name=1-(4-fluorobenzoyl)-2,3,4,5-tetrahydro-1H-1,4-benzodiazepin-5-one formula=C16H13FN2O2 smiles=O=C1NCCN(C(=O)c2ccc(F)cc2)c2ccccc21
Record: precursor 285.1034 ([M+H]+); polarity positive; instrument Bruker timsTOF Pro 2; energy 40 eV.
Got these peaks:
30-100%: [95.030,123.025]
5-30%: [145.077]
0-5%: [75.024,118.066]
CCS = 160.9
